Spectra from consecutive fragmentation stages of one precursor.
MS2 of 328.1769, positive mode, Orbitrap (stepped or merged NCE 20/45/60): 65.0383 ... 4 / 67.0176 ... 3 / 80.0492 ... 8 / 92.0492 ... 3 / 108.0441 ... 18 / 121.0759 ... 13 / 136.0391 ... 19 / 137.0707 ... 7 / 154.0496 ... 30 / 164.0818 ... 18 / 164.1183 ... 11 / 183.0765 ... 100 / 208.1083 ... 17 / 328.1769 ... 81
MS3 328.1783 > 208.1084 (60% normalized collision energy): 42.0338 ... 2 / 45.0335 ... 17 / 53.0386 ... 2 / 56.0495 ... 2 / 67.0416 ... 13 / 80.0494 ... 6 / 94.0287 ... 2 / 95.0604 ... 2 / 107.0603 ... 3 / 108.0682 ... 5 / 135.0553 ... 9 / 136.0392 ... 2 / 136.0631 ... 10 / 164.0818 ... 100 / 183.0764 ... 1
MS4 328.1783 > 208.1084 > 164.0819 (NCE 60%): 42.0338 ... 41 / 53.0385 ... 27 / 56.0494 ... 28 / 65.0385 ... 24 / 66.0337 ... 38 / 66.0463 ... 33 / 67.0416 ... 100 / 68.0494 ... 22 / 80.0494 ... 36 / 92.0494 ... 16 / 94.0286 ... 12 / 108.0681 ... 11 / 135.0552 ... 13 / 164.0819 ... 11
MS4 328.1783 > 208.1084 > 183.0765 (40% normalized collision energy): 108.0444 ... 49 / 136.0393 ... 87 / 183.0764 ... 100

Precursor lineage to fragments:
C17H22N5O2+ -(C7H8N2)-> C10H14N3O2+ -(C2H4O)-> C8H10N3O+
Fragmented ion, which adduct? [M+H]+. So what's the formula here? C17H21N5O2. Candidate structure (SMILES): Cc1nn(C)c(=O)c(C(=O)N2CCN(c3ccccn3)CC2)c1C.
